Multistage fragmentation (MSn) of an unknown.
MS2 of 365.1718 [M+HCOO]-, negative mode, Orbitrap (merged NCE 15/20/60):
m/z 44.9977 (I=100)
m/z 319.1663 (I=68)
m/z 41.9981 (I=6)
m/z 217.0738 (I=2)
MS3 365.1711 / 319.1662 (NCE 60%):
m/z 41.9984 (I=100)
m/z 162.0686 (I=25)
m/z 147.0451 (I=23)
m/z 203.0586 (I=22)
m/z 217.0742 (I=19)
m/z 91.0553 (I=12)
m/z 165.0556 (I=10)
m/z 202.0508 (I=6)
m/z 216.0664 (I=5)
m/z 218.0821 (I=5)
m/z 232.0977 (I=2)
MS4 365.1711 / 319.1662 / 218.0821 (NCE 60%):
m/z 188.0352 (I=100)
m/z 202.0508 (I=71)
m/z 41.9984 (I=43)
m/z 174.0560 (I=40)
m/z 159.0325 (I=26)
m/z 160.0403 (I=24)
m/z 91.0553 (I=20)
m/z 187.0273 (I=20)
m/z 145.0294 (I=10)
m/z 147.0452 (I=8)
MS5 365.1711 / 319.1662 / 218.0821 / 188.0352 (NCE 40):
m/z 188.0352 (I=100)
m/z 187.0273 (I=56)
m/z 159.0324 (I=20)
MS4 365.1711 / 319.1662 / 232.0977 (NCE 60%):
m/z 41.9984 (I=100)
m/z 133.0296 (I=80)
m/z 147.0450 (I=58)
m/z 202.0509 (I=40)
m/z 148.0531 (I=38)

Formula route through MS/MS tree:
C18H25N2O6-, minus CH2O2 gives C17H23N2O4-, minus C5H11NO gives C12H12NO3-, minus C2H6 gives C10H6NO3-
C18H25N2O6-, minus CH2O2 gives C17H23N2O4-, minus C4H9NO gives C13H14NO3-
Q: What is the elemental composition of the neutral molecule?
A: C17H24N2O4
Q: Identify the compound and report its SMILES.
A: C=CCc1cc(C(=O)NCCCC(=O)NC)cc(OC)c1OC
